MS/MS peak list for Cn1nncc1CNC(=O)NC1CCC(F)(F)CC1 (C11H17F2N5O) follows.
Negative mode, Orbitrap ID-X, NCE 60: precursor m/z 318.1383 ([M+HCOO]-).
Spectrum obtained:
w [≤ 5 %]: 154.073 [C5H8N5O-]. m [5–30 %]: 82.041 [C3H4N3-] 54.034 [C3H4N-] 41.998 [CNO-]. s [> 30 %]: 44.998.
